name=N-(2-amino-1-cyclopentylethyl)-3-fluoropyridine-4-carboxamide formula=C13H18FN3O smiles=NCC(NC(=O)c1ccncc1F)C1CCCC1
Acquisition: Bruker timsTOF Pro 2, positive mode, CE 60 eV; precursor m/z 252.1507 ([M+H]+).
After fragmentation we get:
(69.015;9)
(76.019;31)
(91.055;5)
(95.087;5)
(96.026;100)
(98.041;5)
(103.030;6)
(124.021;46)
CCS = 161.7
